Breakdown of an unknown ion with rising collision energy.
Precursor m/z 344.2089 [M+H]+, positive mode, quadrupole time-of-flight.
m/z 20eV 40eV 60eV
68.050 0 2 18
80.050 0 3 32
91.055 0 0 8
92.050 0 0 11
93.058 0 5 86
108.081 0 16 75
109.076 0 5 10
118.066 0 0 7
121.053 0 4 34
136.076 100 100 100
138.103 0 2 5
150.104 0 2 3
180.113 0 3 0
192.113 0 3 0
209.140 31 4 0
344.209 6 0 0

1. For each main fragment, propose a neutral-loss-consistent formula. 209.140 C10H17N4O+, 136.076 C8H10NO+, 108.081 C7H10N+, 93.058 C6H7N+, 92.050 C6H6N+, 80.050 C5H6N+, 68.050 C4H6N+
2. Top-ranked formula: C18H25N5O2
3. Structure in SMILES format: Cc1c(C2CN(C(=O)c3cc[nH]c3C(C)C)CC2C(N)=O)cnn1C
